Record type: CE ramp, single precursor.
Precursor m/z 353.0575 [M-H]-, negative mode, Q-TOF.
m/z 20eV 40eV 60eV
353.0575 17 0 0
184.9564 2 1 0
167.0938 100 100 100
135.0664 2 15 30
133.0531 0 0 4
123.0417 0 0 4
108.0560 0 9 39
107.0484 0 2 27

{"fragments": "167.0938 C7H11N4O-; 135.0664 C6H7N4-; 108.0560 C5H6N3-", "formula": "C15H16Cl2N4O2", "smiles": "COC1CN(C(=O)Cc2cccc(Cl)c2Cl)CC1c1c[nH]nn1"}
